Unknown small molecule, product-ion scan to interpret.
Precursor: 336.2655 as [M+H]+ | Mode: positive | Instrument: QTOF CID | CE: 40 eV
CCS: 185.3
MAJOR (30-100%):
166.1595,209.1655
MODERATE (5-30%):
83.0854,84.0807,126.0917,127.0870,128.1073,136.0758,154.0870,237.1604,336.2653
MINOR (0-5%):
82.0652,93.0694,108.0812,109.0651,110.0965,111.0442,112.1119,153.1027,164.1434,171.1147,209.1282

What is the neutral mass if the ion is [M+H]+? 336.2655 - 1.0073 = 335.2582 Da.
For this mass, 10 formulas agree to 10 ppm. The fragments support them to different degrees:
C12H33N9S +0.8 ppm, 43%
C19H33N3O2 +2.8 ppm, 98%
C12H30FN9O +7.4 ppm, 50%
Discriminating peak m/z 154.0870: C19H33N3O2 explains as C8H12NO2+; C12H30FN9O has no candidate.
In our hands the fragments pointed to C19H33N3O2: +2.8 ppm, RDBE 5.
Assign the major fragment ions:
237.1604 C13H21N2O2+, loss of C6H13N
209.1655 C12H21N2O+, loss of C7H13NO
166.1595 C11H20N+, loss of C8H14N2O2
154.0870 C8H12NO2+, loss of C11H22N2
128.1073 C7H14NO+, loss of C12H20N2O
127.0870 C6H11N2O+, loss of C13H23NO
126.0917 C7H12NO+, loss of C12H22N2O
84.0807 C5H10N+, loss of C14H24N2O2; tetrahydropyridinium (piperidine type)
83.0854 C6H11+, loss of C13H23N3O2
Substructure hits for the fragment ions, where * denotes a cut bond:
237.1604 *CCC(CC*)NC(=O)N1CCC2CCC(O)C21
209.1655 *C(=O)NC1CCN(C2CCCCC2)CC1
166.1595 *C1CCN(C2CCCCC2)CC1
154.0870 *C(=O)N1CCC2CCC(O)C21
Assigned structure O=C(NC1CCN(C2CCCCC2)CC1)N1CCC2CCC(O)C21; molecular formula C19H33N3O2.
